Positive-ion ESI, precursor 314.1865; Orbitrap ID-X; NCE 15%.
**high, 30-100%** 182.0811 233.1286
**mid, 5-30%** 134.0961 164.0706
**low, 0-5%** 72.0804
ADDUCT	[M+H]+
FORMULA	C18H23N3O2
GROUPS	amide, pyridine, pyrrolidine
SMILES	CCc1[nH]c(=O)c(C(=O)N2CCCC2c2cccn2C)cc1C
